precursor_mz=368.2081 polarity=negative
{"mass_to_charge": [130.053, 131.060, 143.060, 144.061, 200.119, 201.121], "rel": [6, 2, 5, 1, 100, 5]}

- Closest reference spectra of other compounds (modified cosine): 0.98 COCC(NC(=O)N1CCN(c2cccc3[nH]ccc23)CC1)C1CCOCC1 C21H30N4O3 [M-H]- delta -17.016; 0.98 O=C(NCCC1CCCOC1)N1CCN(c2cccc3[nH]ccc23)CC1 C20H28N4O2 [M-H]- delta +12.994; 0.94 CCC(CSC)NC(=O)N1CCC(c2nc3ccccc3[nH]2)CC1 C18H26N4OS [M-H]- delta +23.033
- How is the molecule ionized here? [M-H]-
- Possible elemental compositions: C20H35NOS2 (-1.7 ppm), C20H27N5O2 (-3.0 ppm), C17H36FNO2S2 (-4.8 ppm), C15H27N7O4 (+7.9 ppm), C12H32ClN9S (-9.8 ppm); 32 CHNOPSFCl formulas within 10 ppm
- Which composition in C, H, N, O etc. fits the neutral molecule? C20H27N5O2
- Anyone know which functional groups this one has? amide, aniline nitrogen, urea, benzene ring, indole, piperidine, piperazine
- Substance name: 4-(1H-indol-4-yl)-N-[2-oxo-2-(piperidin-1-yl)ethyl]piperazine-1-carboxamide
- Canonical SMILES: O=C(CNC(=O)N1CCN(c2cccc3[nH]ccc23)CC1)N1CCCCC1
- Instrument: Bruker timsTOF Pro 2
- Which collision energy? 40 eV
- CCS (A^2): 195.8
